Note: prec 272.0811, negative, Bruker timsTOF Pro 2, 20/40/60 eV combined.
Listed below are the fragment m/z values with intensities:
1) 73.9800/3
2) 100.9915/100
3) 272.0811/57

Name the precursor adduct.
[M-H]-
What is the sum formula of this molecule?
C11H16ClN3O3
Ion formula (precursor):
C11H15ClN3O3-
For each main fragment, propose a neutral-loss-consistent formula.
100.9915 C3H2ClN2-
Give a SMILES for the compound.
CCC(NC(=O)C(C)(C)n1cc(Cl)cn1)C(=O)O
Identify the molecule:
2-[2-(4-chloro-1H-pyrazol-1-yl)-2-methylpropanamido]butanoic acid
